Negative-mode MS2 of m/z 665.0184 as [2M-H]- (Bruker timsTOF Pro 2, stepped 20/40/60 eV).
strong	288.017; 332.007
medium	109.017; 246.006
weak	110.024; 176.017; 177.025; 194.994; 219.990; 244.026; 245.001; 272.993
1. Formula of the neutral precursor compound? C15H11NO4S2
2. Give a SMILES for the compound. O=C(O)c1ccc(C(=O)NC(c2cccs2)c2cccs2)o1
3. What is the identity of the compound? 5-{[bis(thiophen-2-yl)methyl]carbamoyl}furan-2-carboxylic acid
